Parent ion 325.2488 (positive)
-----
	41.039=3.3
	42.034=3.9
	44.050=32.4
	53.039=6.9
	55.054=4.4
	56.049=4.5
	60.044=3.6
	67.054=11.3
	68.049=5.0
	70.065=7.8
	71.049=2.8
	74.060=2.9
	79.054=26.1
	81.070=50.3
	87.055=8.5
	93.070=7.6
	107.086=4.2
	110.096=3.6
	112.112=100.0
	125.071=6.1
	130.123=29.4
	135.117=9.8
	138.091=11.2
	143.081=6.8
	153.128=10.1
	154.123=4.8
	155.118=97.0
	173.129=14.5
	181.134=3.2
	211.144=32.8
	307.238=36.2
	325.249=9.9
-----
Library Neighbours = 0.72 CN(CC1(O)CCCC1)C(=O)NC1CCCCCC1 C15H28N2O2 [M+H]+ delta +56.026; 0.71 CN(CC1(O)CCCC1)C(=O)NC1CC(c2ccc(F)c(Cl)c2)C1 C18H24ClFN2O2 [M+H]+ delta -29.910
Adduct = [M+H]+
Formula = C18H32N2O3
Precursor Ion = C18H33N2O3+
Fragments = 307.238 C18H31N2O2+, 211.144 C11H19N2O2+, 155.118 C8H15N2O+, 112.112 C7H14N+, 81.070 C6H9+
Neutral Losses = H2O (water) to 307.238
Groups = alcohol, urea
Smiles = CN(CC1(O)CCCC1)C(=O)NC1CCOC2(CCCCC2)C1
Instrument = Orbitrap ID-X, MSn scans merged into one pseudo-MS2
Collision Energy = NCE 20/30/40/60 merged
